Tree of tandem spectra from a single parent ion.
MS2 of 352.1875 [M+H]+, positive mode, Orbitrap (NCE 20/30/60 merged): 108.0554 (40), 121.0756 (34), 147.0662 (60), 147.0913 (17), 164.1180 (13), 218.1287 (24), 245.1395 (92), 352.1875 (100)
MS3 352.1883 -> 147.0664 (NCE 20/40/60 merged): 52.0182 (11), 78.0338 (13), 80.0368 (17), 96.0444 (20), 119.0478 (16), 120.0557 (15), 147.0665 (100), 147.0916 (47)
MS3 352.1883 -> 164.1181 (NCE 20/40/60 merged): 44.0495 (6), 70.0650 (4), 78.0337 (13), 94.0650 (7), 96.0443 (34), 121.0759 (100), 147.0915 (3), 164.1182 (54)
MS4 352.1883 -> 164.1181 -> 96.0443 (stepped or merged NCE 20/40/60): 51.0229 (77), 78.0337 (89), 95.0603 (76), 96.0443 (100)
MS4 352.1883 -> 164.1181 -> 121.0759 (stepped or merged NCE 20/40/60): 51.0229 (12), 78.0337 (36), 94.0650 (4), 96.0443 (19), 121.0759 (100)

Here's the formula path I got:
C18H22N7O+ -(C11H15N3O)-> C7H7N4+
C18H22N7O+ -(C9H8N4O)-> C9H14N3+ -(C2H5N)-> C7H9N2+
Composition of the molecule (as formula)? C18H21N7O. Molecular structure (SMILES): O=C(CCNc1cnc2cnccn12)N1CCN(c2ccccn2)CC1. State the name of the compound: 3-({IMIDAZO[1,2-A]PYRAZIN-3-YL}AMINO)-1-[4-(PYRIDIN-2-YL)PIPERAZIN-1-YL]PROPAN-1-ONE.
